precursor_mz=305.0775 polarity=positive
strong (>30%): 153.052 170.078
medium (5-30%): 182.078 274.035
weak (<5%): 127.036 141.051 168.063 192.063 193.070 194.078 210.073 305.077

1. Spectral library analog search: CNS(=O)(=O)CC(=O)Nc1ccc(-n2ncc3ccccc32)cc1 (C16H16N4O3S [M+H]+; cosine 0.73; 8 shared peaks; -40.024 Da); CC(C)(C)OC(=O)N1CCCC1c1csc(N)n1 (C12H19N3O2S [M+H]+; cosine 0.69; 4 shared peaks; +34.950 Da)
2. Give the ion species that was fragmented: [M+H]+
3. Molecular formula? C12H14F2N2O3S
4. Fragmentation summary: 274.035 C11H10F2NO3S+; 210.073 C11H10F2NO+; 182.078 C10H10F2N+; 170.078 C9H10F2N+; 153.052 C9H7F2+
5. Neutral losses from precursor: CH5N (methylamine) to 274.035
6. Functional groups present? amide, sulfonamide, benzene ring, aryl fluoride
7. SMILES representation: CNS(=O)(=O)CC(=O)NC1CC1c1cccc(F)c1F
8. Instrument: Bruker timsTOF Pro 2
9. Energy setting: 20 eV
10. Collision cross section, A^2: 162.2
